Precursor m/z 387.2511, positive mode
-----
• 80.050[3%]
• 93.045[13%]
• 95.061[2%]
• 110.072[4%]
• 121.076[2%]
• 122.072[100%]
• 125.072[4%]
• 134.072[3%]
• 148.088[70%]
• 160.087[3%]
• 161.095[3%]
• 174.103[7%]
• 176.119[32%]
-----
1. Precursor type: [M+H]+
2. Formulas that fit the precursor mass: C20H30N6O2 (+2.1 ppm), C24H34O4 (-4.9 ppm), C17H36F2N2O3S (+6.1 ppm), C20H32F6 (+7.8 ppm), C13H35N6O5P (+8.2 ppm); 43 CHNOPSFCl formulas within 10 ppm
3. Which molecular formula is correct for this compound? C20H30N6O2
4. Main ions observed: 176.119 C10H14N3+; 148.088 C8H10N3+; 122.072 C6H8N3+
5. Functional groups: amide, urea, piperidine, pyrimidine
6. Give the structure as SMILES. Cc1ccnc(N2CCC(N3C(=O)NC4CN(C(=O)C(C)C)CCC43)CC2)n1
7. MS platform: Bruker timsTOF Pro 2
8. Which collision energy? 60 eV
9. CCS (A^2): 182.3
